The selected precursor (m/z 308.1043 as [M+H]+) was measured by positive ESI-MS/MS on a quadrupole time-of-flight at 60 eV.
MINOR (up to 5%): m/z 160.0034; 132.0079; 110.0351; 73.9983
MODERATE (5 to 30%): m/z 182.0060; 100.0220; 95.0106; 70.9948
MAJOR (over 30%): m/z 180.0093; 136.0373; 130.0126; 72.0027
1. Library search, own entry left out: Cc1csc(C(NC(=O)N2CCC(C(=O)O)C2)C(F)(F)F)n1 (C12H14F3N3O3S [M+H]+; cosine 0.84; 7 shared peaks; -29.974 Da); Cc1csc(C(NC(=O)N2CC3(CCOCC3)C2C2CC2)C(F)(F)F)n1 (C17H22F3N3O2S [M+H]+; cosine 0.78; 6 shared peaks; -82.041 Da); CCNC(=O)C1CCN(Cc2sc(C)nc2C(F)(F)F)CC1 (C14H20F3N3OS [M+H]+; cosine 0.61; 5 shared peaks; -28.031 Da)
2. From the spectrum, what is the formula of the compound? C12H16F3N3OS
3. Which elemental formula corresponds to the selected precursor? C12H17F3N3OS+
4. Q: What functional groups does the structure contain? urea, thiazole, trifluoromethyl
5. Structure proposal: CCC1(NC(=O)NC(c2nc(C)cs2)C(F)(F)F)CC1
